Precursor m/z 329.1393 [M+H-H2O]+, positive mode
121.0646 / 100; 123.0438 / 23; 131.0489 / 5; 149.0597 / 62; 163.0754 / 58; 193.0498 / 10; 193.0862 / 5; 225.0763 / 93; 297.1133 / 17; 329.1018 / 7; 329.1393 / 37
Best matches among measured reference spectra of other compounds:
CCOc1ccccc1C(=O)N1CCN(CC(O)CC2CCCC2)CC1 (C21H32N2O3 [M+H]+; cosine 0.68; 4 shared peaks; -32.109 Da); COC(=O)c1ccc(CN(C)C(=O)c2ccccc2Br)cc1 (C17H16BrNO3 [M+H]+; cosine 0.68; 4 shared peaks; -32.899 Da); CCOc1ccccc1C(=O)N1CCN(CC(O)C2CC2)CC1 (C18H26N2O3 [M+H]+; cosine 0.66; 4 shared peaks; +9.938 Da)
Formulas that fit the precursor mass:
C13H28Cl2N2O4 (-0.1 ppm), C17H22ClF3N2 (+0.7 ppm), C19H22O6 (+2.7 ppm), C17H19FN4O3 (-4.4 ppm); 38 CHNOPSFCl formulas within 5 ppm
Q: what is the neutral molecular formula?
C19H22O6
What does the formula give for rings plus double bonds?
9
Which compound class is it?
Phenylpropanoids and polyketides > Diarylheptanoids > Linear diarylheptanoids
Proposed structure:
O=C(CCc1ccc(O)c(O)c1)CCC(O)Cc1ccc(O)c(O)c1
MS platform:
Orbitrap ID-X
CE:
20% (normalized)
